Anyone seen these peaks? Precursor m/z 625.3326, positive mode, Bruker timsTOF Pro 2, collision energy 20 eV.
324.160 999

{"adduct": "[2M+Na]+", "formula": "C15H27NO3S"}
